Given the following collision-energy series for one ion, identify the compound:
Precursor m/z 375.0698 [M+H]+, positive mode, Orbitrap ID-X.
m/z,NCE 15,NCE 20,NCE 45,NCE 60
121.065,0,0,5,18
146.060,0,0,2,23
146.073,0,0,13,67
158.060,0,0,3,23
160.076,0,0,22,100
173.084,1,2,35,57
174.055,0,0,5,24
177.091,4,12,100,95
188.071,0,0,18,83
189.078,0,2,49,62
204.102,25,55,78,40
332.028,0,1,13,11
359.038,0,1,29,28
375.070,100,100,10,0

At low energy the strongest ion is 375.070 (C18H20BrN2O2+), but at high energy 160.076 (C10H10NO+) outgrows it.
1. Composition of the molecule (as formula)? C18H19BrN2O2
2. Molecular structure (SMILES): COc1cc2c(cc1OC)C(c1ccc(Br)cc1)=NNC(C)C2
